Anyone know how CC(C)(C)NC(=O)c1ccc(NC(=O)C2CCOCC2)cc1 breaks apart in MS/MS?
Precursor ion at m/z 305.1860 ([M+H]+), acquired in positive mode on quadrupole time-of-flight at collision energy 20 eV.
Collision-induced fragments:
Major [>30%]: [137.0712 [C7H9N2O+] 249.1239 [C13H17N2O3+]]
Moderate [5-30%]: [120.0448 [C7H6NO+] 305.1868 [C17H25N2O3+]]
